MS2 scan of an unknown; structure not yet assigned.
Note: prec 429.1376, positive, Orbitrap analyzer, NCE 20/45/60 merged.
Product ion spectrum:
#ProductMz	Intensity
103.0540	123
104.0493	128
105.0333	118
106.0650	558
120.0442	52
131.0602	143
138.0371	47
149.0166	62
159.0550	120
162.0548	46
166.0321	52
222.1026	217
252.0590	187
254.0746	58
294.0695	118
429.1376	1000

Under [M+H]+, neutral M equals 429.1376 - 1.0073 = 428.1303 Da.
Formula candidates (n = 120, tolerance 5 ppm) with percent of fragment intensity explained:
C14H18F2N10O2S +0.1 ppm, 100%
C24H20N4O2S -0.9 ppm, 100%
C15H22FN8O2PS -1.1 ppm, 100%
C17H25F4N2O2PS -1.7 ppm, 100%
Coverage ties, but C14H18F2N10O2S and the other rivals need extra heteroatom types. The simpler C24H20N4O2S is right (-0.9 ppm; RDBE 17).
Fragment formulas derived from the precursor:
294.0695 C16H12N3OS+, loss of C8H9NO
254.0746 C14H12N3S+, loss of C10H9NO2
252.0590 C14H10N3S+, loss of C10H11NO2
222.1026 C14H12N3+, loss of C10H9NO2S
120.0442 C7H6NO+, loss of C17H15N3OS
106.0650 C7H8N+, loss of C17H13N3O2S
105.0333 C7H5O+, loss of C17H16N4OS; benzoyl
104.0493 C7H6N+, loss of C17H15N3O2S
103.0540 C8H7+, loss of C16H14N4O2S
Portions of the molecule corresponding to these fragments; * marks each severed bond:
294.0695 *C(=O)CSc1nnc(-c2ccccc2)n1-c1ccccc1
254.0746 *Sc1nnc(-c2ccccc2)n1-c1ccccc1
252.0590 *Sc1nnc(-c2ccccc2)n1-c1ccccc1
222.1026 *c1nnc(-c2ccccc2)n1-c1ccccc1
Formula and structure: C24H20N4O2S; CC(=O)Nc1ccc(C(=O)CSc2nnc(-c3ccccc3)n2-c2ccccc2)cc1
